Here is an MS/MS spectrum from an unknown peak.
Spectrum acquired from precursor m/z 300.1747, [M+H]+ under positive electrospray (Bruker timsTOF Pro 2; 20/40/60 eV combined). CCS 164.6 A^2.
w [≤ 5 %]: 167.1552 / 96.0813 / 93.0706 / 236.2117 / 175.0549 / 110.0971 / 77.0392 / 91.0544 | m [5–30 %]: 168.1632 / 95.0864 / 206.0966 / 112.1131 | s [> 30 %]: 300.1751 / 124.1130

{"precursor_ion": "C14H26N3O2S+", "fragments": "168.1632 C10H20N2+; 124.1130 C8H14N+; 95.0864 C7H11+", "formula": "C14H25N3O2S", "rdbe": "4", "smiles": "CN1CCN(S(=O)(=O)CCCC#N)CC12CCCCC2"}
